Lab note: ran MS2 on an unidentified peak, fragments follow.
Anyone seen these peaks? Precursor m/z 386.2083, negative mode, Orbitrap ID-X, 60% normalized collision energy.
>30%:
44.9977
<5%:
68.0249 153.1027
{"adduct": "[M+HCOO]-", "formula": "C20H27N3O2", "smiles": "CC1(CNC(=O)N2CC(=O)NC3CCCCC32)Cc2ccccc2C1", "name": "N-[(2-methyl-2,3-dihydro-1H-inden-2-yl)methyl]-3-oxo-decahydroquinoxaline-1-carboxamide"}
